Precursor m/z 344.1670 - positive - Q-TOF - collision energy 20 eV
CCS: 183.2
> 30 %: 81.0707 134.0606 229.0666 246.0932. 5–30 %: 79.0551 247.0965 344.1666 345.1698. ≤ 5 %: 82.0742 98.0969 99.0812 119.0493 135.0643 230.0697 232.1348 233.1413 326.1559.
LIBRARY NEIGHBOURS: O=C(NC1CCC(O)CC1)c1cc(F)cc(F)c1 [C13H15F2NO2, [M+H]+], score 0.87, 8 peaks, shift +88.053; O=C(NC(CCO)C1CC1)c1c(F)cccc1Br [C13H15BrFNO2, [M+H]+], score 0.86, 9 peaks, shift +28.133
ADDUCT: [M+H]+
FORMULA: C20H22FNO3
RDBE: 10
SMILES: O=C(NC(CCO)C1CC1)c1cccc(COc2cccc(F)c2)c1
